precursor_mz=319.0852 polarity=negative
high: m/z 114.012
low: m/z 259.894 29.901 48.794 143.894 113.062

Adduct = [M-H]-
Neutral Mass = 320.0928
Formula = C16H17ClN2O3
Fragments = 114.012 C5H5ClN-
Groups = carboxylic acid, amide, benzene ring, aryl chloride
Smiles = Cc1cc(C)cc(C(NC(=O)c2cc(Cl)cn2C)C(=O)O)c1
Instrument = Bruker timsTOF Pro 2
Collision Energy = 40 eV
Ccs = 271.1
